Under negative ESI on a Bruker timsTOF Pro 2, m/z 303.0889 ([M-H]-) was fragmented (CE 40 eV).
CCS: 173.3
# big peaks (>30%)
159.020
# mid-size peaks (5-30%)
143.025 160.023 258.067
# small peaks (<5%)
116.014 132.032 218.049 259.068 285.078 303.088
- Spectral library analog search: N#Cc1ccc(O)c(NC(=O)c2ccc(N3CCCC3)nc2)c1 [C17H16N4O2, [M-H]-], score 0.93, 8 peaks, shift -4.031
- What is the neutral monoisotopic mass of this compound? 304.0960
- Suggest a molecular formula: C17H12N4O2
- Formula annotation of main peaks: 258.067 C16H8N3O-; 159.020 C8H3N2O2-; 143.025 C8H3N2O-
- What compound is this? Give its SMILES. N#Cc1ccc(O)c(NC(=O)c2cccc(-n3cccn3)c2)c1
